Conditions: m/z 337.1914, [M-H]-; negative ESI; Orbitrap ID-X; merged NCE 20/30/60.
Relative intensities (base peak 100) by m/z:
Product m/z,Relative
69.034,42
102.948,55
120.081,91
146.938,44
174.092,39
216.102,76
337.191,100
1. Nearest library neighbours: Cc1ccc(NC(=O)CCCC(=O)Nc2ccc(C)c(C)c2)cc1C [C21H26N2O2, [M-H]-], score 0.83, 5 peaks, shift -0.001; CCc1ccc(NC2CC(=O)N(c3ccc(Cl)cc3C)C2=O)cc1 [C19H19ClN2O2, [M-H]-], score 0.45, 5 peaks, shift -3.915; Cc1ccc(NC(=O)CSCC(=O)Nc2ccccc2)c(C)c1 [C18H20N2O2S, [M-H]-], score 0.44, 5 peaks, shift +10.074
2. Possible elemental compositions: C21H26N2O2 (-2.2 ppm), C13H28ClFN6O (-3.1 ppm), C14H26N8S (-4.3 ppm), C15H31ClN2O4 (+4.3 ppm), C14H31N2O5P (+4.8 ppm); 14 CHNOPSFCl formulas within 5 ppm
3. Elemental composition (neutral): C21H26N2O2
4. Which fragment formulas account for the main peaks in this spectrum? 216.102 C13H14NO2-; 174.092 C11H12NO-; 120.081 C8H10N-; 69.034 C4H5O-
5. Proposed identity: N,N'-bis(2,3-dimethylphenyl)pentanediamide
6. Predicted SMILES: c1(NC(=O)CCCC(=O)Nc2cccc(C)c2C)cccc(C)c1C
